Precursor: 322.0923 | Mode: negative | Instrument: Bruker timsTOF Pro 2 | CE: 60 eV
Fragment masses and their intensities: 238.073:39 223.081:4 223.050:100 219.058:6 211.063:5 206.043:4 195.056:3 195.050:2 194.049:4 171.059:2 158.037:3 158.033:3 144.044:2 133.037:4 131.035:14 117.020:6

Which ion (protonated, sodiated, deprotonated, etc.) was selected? [M-H]-
Formula: C14H12F3N5O
Tentative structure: Cn1cnc2c(Nc3cccc(OCC(F)(F)F)c3)ncnc21
What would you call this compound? 9-methyl-N-[3-(2,2,2-trifluoroethoxy)phenyl]-9H-purin-6-amine
